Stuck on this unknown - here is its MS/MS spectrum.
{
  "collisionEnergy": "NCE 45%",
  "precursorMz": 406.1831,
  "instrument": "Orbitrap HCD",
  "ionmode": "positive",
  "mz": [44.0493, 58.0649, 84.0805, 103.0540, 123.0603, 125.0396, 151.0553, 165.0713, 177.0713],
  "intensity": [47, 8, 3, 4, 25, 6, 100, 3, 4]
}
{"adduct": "[M+H]+", "neutral_mass": "405.1752", "precursor_ion": "C22H26F2NO4+", "fragments": "151.0553 C9H8FO+; 125.0396 C7H6FO+; 123.0603 C8H8F+; 58.0649 C3H8N+; 44.0493 C2H6N+", "formula": "C22H25F2NO4", "rdbe": "10", "class": "1-benzopyrans", "groups": "alcohol, secondary amine, benzene ring, aryl fluoride", "smiles": "C1CC(C(O)CNCC(O)C2CCc3cc(F)ccc3O2)Oc2ccc(F)cc21", "name": "Levonebivolol"}
